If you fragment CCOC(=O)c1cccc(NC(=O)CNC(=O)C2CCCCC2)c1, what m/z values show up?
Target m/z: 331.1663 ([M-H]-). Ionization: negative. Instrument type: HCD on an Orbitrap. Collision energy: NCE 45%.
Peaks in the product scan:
  m/z (Th)  INTENSITY        Ion
--------------------------------
   91.0421         44     C6H5N-
  135.0316        217   C7H5NO2-
  138.0915         26   C8H12NO-
  149.0710         21   C8H9N2O-
  164.0706       1000  C9H10NO2-
  166.0863        339  C9H12NO2-
  221.0920        508 C11H13N2O3-
